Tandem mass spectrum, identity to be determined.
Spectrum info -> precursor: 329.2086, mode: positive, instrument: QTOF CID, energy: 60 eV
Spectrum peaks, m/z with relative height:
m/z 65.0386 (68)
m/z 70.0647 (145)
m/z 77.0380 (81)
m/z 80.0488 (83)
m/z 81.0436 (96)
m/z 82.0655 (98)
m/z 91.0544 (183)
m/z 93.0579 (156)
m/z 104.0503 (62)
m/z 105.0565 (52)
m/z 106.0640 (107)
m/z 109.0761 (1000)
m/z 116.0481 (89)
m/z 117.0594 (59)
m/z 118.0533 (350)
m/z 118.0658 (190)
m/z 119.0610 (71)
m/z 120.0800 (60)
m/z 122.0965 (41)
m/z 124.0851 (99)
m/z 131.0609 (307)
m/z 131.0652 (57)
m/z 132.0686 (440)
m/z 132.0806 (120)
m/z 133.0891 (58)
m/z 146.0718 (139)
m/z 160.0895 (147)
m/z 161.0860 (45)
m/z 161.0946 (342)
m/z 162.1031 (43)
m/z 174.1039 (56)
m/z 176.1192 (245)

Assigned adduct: [M+H]+. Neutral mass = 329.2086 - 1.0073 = 328.2013 Da.
Filtering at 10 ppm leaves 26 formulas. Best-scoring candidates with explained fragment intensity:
C17H24N6O +0.5 ppm, 97%
C14H25FN6O2 -3.0 ppm, 97%
C15H29N4O2P -4.5 ppm, 89%
C17H29FN2OS +8.7 ppm, 95%
C14H28N6OS -9.8 ppm, 88%
Candidate C17H24N6O preferred (+0.5 ppm, RDBE 9); candidates such as C14H25FN6O2 achieve the same coverage only with more heteroatom kinds.
Peak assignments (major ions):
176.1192 C10H14N3+, loss of C7H11N3O
132.0686 C8H8N2+, loss of C9H17N4O
131.0609 C8H7N2+, loss of C9H18N4O
118.0533 C7H6N2+, loss of C10H19N4O
109.0761 C6H9N2+, loss of C11H16N4O
Annotation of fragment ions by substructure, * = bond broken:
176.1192 *CCCC(*)c1ccc(N(C)C)nn1
109.0761 *Cc1cn(C)nc1C
The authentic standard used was 2-(1,3-dimethyl-1H-pyrazol-4-yl)-1-{2-[6-(dimethylamino)pyridazin-3-yl]pyrrolidin-1-yl}ethan-1-one, C17H24N6O, SMILES Cc1nn(C)cc1CC(=O)N1CCCC1c1ccc(N(C)C)nn1.
